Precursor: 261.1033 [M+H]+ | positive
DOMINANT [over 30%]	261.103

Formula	C14H13FN2O2
Instrument	Orbitrap ID-X
Collision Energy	NCE 20
